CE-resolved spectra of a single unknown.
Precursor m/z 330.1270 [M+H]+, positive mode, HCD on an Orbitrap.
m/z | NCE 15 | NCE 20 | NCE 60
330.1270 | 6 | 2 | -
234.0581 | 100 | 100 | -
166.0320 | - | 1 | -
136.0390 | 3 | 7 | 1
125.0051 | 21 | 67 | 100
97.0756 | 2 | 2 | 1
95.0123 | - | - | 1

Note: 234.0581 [C12H12NO2S+] is the top peak at low CE, replaced by 125.0051 [C6H5OS+] once the energy is high.
FRAGMENTS: 234.0581 C12H12NO2S+; 125.0051 C6H5OS+
FORMULA: C17H19N3O2S
SMILES: Cc1csc(C(=O)NCC(c2ccco2)n2nc(C)cc2C)c1
